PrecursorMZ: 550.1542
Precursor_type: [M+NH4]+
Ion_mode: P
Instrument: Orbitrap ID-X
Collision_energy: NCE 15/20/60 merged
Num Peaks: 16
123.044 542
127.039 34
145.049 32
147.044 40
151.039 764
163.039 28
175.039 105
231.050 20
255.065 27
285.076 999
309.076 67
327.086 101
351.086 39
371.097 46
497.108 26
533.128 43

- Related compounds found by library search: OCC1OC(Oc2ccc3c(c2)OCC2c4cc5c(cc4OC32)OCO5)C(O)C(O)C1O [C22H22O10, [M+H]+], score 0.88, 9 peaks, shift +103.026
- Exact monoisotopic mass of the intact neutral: 532.1217
- Formula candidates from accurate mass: C14H23ClF6N8O3S (-0.5 ppm), C18H20F4N10OS2 (+0.9 ppm), C17H22ClF5N8O2S (+1.6 ppm), C25H35Cl2O2PS2 (+2.0 ppm), C25H24O13 (-2.5 ppm); 329 CHNOPSFCl formulas within 5 ppm
- Which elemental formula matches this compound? C25H24O13
- Can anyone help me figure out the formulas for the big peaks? 533.128 C25H25O13+, 371.097 C16H19O10+, 327.086 C18H15O6+, 309.076 C18H13O5+, 285.076 C16H13O5+, 175.039 C10H7O3+, 151.039 C8H7O3+, 123.044 C7H7O2+
- Functional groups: carboxylic acid; ester; alcohol; glycoside; benzene ring
- Proposed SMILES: O=C(O)CC(=O)OCC1OC(Oc2ccc3c(c2)OCC2c4cc5c(cc4OC32)OCO5)C(O)C(O)C1O
- Family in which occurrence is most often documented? Fabaceae
